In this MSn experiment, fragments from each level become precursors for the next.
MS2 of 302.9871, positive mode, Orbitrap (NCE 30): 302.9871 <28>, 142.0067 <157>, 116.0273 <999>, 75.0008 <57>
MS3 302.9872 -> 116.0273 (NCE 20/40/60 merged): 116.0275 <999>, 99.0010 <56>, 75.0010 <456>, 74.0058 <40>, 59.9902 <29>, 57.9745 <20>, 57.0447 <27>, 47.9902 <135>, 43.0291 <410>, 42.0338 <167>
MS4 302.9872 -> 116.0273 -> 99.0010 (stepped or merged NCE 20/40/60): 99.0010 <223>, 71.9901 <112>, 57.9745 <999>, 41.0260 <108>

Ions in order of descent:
C10H9Cl2N4OS+ -(C7H3Cl2NO)-> C3H6N3S+ -(H3N)-> C3H3N2S+
{"adduct": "[M+H]+", "formula": "C10H8Cl2N4OS", "smiles": "Cc1nnc(NC(=O)Nc2ccc(Cl)c(Cl)c2)s1"}
